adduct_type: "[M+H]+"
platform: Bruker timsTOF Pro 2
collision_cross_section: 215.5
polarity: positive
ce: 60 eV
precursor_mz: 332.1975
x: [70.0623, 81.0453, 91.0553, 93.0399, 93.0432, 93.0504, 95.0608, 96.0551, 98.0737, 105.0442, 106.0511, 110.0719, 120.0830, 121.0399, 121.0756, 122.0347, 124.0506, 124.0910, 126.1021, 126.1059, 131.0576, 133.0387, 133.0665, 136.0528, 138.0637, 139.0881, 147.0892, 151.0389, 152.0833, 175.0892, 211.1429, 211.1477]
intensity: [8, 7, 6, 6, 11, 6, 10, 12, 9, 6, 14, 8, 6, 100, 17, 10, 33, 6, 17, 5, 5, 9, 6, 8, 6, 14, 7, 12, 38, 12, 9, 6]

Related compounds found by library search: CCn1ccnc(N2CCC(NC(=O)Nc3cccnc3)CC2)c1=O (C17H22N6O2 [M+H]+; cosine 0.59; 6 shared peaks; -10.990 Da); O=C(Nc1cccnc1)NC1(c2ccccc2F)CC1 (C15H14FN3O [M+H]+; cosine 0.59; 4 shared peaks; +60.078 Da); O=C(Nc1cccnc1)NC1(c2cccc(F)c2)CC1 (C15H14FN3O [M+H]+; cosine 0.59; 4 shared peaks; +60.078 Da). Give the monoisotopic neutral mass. 331.1896. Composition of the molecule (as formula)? C18H25N3O3. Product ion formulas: 175.0892 C10H11N2O+; 152.0833 C7H10N3O+; 151.0389 C8H7O3+; 133.0387 C7H5N2O+; 121.0756 C7H9N2+; 121.0399 C6H5N2O+; 110.0719 C5H8N3+; 95.0608 C5H7N2+. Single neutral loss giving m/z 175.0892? C8H15NO2. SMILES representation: O=C(NC1CC(O)C12CCOCC2)c1ccc(NCC2CC2)nc1.
